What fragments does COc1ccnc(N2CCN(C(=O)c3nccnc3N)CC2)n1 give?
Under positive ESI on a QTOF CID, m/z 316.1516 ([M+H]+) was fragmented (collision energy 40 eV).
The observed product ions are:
peak 67.029 6 "C3H3N2+"; peak 83.061 3 "C4H7N2+"; peak 94.041 84 "C4H4N3+"; peak 95.061 5 "C5H7N2+"; peak 109.040 6 "C5H5N2O+"
peak 121.052 14 "C5H5N4+"; peak 122.036 21 "C5H4N3O+"; peak 124.088 3 "C6H10N3+"; peak 126.067 5 "C5H8N3O+"; peak 152.083 100 "C7H10N3O+"
peak 165.078 26 "C7H9N4O+"; peak 178.098 6 "C9H12N3O+"; peak 191.093 2 "C9H11N4O+"; peak 195.125 28 "C9H15N4O+"
CCS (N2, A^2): 169.2
